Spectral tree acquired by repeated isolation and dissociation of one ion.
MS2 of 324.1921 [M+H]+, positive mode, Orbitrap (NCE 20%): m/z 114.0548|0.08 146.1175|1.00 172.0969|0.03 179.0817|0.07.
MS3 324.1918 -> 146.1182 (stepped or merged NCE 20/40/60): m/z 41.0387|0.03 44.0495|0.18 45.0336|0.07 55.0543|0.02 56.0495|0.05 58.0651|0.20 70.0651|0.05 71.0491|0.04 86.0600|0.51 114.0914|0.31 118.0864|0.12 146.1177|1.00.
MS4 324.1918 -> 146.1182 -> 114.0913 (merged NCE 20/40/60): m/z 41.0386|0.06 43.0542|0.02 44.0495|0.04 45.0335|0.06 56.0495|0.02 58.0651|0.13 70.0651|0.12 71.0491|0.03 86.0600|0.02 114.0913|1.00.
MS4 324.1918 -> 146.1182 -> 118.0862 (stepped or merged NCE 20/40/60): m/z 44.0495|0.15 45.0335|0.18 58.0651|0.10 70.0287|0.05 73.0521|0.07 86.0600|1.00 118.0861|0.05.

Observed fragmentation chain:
C16H26N3O4+ -(C9H10N2O2)-> C7H16NO2+ -(CH4O)-> C6H12NO+
C16H26N3O4+ -(C9H10N2O2)-> C7H16NO2+ -(C2H4)-> C5H12NO2+
formula	C16H25N3O4
smiles	CCc1c(C(=O)N2CCOCC2CCOC)[nH]c(C)c1C(N)=O
